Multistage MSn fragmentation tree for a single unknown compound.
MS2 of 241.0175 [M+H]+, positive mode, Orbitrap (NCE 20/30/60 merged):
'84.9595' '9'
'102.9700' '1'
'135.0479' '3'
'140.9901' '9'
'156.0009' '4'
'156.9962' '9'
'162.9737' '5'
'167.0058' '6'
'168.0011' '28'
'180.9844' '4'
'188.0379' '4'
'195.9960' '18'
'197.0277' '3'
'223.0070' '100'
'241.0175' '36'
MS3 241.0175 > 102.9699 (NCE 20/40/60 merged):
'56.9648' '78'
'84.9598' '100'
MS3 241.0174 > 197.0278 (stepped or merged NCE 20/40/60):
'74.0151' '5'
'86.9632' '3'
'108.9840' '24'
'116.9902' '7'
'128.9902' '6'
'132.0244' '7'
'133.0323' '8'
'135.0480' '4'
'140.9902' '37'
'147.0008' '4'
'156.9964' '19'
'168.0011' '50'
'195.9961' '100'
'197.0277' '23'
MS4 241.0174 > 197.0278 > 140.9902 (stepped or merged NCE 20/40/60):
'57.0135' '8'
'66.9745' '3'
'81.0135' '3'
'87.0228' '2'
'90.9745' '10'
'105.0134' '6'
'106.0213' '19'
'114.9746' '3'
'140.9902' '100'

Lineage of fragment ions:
C10H7ClFN2O2+ -(CO2)-> C9H7ClFN2+ -(C2H4N2)-> C7H3ClF+
{"formula": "C10H6ClFN2O2", "smiles": "O=C(O)c1cn[nH]c1-c1ccc(F)c(Cl)c1", "name": "3-(3-chloro-4-fluorophenyl)-1H-pyrazole-4-carboxylic acid"}
